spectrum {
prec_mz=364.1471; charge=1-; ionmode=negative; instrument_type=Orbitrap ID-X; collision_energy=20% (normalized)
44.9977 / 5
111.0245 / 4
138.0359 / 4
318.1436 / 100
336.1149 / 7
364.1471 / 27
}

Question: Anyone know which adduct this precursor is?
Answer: [M-H]-
Question: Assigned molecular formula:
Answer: C21H20FN3O2
Question: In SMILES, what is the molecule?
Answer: Cc1nn(CC(=O)NC2CCOc3ccc(F)cc32)cc1-c1ccccc1
